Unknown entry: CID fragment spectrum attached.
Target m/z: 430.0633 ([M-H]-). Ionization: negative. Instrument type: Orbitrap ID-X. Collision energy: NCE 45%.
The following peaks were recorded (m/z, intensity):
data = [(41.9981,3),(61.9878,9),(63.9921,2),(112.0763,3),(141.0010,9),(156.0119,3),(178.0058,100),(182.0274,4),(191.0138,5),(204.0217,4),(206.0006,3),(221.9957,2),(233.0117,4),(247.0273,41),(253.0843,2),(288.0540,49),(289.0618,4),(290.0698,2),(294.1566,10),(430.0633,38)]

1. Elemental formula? C20H18ClN3O4S
2. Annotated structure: O=C(c1cc(=O)[nH]c2ccc(Cl)cc12)N1CCN(S(=O)(=O)c2ccccc2)CC1
